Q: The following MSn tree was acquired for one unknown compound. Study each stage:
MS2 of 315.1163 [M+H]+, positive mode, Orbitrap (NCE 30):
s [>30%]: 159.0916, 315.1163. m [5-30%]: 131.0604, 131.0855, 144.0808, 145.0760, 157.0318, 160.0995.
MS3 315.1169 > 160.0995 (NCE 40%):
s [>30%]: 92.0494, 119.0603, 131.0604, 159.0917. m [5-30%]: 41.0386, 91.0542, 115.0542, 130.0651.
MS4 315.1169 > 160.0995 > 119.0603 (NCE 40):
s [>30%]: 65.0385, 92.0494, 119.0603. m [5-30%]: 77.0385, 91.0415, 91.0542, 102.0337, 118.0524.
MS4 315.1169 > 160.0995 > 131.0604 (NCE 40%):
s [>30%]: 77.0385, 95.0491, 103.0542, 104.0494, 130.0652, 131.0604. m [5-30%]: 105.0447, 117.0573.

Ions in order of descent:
C17H19N2O2S+ -(C7H7O2S)-> C10H12N2+ -(C3H5)-> C7H7N2+
C17H19N2O2S+ -(C7H7O2S)-> C10H12N2+ -(C2H5)-> C8H7N2+
1. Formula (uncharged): C17H18N2O2S
2. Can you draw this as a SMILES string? Cc1ccc(S(=O)(=O)NN=C(c2ccccc2)C2CC2)cc1
